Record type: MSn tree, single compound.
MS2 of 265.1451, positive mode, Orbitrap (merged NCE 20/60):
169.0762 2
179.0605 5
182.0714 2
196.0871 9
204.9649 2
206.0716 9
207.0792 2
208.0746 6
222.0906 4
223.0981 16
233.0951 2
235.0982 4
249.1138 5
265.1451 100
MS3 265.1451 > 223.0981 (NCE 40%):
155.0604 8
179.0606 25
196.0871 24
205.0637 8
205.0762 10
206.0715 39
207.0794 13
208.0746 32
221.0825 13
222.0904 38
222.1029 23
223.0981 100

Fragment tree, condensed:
C16H17N4+ -(C3H6)-> C13H11N4+
{"adduct": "[M+H]+", "formula": "C16H16N4", "class": "Bipyridines and oligopyridines", "smiles": "CC1CCc2nc(N)c(C#N)c(-c3cccnc3)c2C1"}
